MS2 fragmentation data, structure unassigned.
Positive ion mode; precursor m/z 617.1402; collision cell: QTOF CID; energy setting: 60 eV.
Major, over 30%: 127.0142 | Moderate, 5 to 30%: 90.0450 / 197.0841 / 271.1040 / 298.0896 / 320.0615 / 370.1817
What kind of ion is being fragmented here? [2M+Na]+
What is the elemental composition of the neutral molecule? C14H16ClNO4
Output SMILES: C1CCN(C(=O)COCc2ccccc2Cl)C1C(=O)O
